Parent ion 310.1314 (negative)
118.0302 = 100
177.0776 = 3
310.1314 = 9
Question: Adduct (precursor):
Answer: [M-H]-
Question: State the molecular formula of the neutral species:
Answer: C16H17N5O2
Question: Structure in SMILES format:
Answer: N#Cc1ccccc1OCC(=O)N1CCCCC1c1nc[nH]n1
Question: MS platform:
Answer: Bruker timsTOF Pro 2
Question: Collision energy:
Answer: 20 eV
Question: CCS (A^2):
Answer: 173.6
